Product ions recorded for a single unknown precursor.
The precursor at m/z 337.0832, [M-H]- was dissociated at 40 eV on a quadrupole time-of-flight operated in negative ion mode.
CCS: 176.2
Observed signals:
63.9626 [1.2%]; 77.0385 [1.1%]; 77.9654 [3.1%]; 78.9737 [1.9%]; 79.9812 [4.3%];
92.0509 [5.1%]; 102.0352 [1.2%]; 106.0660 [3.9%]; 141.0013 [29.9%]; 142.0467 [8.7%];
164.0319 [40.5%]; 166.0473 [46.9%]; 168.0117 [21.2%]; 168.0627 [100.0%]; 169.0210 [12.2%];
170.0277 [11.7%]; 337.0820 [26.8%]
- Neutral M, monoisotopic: 338.0901
- Which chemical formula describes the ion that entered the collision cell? C16H15F2N2O2S-
- MS2 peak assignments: 170.0277 C7H8NO2S-, 168.0627 C9H8F2N-, 168.0117 C7H6NO2S-, 166.0473 C9H6F2N-, 141.0013 C6H5O2S-
- Determine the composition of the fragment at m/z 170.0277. C7H8NO2S-
- Name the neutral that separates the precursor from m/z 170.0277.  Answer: C9H7F2N
- Which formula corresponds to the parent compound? C16H16F2N2O2S
- How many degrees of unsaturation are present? 9
- Groups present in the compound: aniline nitrogen; sulfonamide; benzene ring; aryl fluoride
- Structure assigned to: 2-[(6,7-difluoro-1,2,3,4-tetrahydroquinolin-1-yl)methyl]benzene-1-sulfonamide
- SMILES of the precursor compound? NS(=O)(=O)c1ccccc1CN1CCCc2cc(F)c(F)cc21
